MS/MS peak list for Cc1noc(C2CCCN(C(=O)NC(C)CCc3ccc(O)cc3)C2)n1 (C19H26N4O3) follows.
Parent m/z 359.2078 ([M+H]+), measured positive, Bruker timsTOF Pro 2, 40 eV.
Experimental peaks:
DOMINANT, 30-100%: 139.087 [C7H11N2O+], 168.114 [C8H14N3O+], 194.093 [C9H12N3O2+]
INTERMEDIATE, 5-30%: 82.066 [C5H8N+], 83.025 [C3H3N2O+], 84.081 [C5H10N+], 107.050 [C7H7O+], 112.077 [C6H10NO+], 125.072 [C6H9N2O+], 151.087 [C8H11N2O+]
MINOR, 0-5%: 94.066 [C6H8N+], 95.049 [C6H7O+], 110.061 [C6H8NO+], 123.093 [C7H11N2+], 137.072 [C7H9N2O+], 165.066 [C8H9N2O2+], 166.098 [C8H12N3O+]
